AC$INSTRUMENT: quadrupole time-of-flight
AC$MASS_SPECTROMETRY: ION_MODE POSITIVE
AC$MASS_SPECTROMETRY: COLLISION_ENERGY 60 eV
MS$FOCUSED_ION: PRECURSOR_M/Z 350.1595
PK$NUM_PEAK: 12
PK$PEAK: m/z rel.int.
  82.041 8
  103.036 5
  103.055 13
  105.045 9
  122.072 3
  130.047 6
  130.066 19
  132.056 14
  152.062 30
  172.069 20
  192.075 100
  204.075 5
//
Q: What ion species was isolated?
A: [M+H]+
Q: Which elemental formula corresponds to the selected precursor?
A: C17H19F3N5+
Q: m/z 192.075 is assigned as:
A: C7H9F3N3+
Q: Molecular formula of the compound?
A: C17H18F3N5
Q: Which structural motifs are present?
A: secondary amine; nitrile; benzene ring; trifluoromethyl
Q: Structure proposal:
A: CC(NCc1nnc2n1CC(C(F)(F)F)CC2)c1ccc(C#N)cc1
